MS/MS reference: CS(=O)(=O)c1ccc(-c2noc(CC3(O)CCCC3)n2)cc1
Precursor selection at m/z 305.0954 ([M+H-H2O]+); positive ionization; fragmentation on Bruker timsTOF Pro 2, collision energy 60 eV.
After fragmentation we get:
pk 81.0704 100
pk 79.0546 97
pk 118.0533 37
pk 77.0387 35
pk 91.0422 7
pk 169.0764 5
pk 66.0466 5
pk 91.0541 5
CCS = 178.2
